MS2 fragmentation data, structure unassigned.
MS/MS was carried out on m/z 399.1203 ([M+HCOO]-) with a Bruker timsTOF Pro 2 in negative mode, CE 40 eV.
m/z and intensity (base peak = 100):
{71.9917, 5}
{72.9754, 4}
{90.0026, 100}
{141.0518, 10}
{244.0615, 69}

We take [M+HCOO]-, so the intact neutral weighs 399.1203 - 44.9982 = 354.1221 Da.
Elemental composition C17H20F2N2O2S (+2.1 ppm, RDBE 8), picked from 93 formulas within 10 ppm.
Main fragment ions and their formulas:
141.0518 C8H7F2-, loss of C10H14N2O4S
90.0026 C2H4NOS-, loss of C16H17F2NO3
72.9754 C2HOS-, loss of C16H20F2N2O3
71.9917 C2H2NS-, loss of C16H19F2NO4
Matched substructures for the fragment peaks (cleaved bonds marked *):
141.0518 *C(C)c1ccc(F)c(F)c1
90.0026 *NC(=O)CS*
72.9754 *SCC(*)=O
Conclusion: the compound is Cc1noc(C)c1CSCC(=O)NCC(C)c1ccc(F)c(F)c1, formula C17H20F2N2O2S.
